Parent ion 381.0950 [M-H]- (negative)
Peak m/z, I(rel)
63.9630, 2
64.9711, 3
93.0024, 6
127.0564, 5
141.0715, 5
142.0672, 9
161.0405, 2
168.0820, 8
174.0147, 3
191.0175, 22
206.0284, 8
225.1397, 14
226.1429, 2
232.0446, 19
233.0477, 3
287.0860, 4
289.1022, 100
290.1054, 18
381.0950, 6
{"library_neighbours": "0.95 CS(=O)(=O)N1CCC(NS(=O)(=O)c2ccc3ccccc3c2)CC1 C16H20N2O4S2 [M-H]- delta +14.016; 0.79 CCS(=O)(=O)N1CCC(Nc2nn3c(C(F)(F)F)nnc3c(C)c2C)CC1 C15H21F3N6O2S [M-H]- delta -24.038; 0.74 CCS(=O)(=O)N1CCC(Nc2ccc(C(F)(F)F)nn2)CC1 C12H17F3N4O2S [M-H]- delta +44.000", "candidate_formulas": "C17H22N2O4S2 (+0.5 ppm), C15H24FO6PS (+2.0 ppm), C17H17ClF2N4O2 (+3.8 ppm), C16H19ClN4O5 (-5.6 ppm), C11H20FN6O4PS (+9.0 ppm); 165 CHNOPSFCl formulas within 10 ppm", "formula": "C17H22N2O4S2", "precursor_ion": "C17H21N2O4S2-", "fragments": "289.1022 C15H17N2O2S-; 232.0446 C12H10NO2S-; 191.0175 C10H7O2S-", "groups": "sulfonamide; benzene ring; piperidine", "smiles": "CCS(=O)(=O)N1CCC(NS(=O)(=O)c2ccc3ccccc3c2)CC1", "name": "N-[1-(ethanesulfonyl)piperidin-4-yl]naphthalene-2-sulfonamide", "instrument": "Bruker timsTOF Pro 2", "collision_energy": "40 eV", "ccs": "192.0"}
